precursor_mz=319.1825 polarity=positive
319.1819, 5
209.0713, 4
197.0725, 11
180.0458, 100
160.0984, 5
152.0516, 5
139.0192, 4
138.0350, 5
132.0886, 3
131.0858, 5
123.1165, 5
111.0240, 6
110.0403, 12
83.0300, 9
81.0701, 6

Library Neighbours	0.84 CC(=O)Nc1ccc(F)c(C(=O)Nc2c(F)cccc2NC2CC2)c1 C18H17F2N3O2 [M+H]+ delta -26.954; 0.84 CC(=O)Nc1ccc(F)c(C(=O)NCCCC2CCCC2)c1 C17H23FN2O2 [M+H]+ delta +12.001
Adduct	[M+H-H2O]+
Formula	C18H25FN2O3
Smiles	CC(=O)Nc1ccc(F)c(C(=O)NCC(C)(O)C2CCCCC2)c1
Name	N-(2-cyclohexyl-2-hydroxypropyl)-5-acetamido-2-fluorobenzamide
Instrument	Bruker timsTOF Pro 2
Collision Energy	stepped 20/40/60 eV
Ccs	184.1
